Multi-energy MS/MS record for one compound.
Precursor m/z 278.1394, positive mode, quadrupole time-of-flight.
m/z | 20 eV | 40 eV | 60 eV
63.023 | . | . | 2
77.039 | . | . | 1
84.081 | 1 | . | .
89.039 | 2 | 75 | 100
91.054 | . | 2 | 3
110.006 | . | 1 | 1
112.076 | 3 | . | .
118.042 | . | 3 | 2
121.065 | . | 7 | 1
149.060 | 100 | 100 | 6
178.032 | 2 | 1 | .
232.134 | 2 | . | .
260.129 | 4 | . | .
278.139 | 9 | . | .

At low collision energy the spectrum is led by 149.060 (C9H9O2+); at high energy, 89.039 (C7H5+) takes over.
Question: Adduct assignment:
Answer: [M+H]+
Question: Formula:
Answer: C15H19NO4
Question: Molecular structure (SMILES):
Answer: COCc1ccc(C(=O)N2CCCC(C(=O)O)C2)cc1
